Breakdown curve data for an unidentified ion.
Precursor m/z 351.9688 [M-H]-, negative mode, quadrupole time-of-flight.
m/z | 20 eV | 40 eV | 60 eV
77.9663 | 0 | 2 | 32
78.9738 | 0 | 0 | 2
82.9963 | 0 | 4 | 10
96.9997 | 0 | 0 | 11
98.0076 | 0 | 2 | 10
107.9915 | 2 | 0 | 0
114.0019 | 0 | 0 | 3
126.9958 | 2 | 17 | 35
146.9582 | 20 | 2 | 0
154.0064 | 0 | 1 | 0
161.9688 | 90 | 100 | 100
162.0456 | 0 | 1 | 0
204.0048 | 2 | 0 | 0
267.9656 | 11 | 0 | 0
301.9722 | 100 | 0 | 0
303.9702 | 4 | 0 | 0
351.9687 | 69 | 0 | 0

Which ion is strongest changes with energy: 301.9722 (C11H9ClNO3S2-) at the low end, 161.9688 (C4H4NO2S2-) at the high end.
What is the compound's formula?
C12H10ClF2NO3S2
Give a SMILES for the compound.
O=S(=O)(NCc1cc(Cl)ccc1OC(F)F)c1ccsc1
